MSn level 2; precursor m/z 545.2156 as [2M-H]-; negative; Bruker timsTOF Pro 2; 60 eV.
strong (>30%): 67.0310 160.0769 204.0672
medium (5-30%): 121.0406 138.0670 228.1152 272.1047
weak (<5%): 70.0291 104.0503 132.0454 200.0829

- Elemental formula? C14H15N3O3
- Formula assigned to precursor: C28H29N6O6-
- Fragment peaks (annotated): 228.1152 C13H14N3O-; 204.0672 C11H10NO3-; 160.0769 C10H10NO-; 138.0670 C6H8N3O-; 67.0310 C3H3N2-
- Which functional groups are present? carboxylic acid; amide; benzene ring; pyrazole
- Exam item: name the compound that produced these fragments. 3-{[3-(1H-pyrazol-1-yl)propanamido]methyl}benzoic acid
- Translate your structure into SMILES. O=C(CCn1cccn1)NCc1cccc(C(=O)O)c1
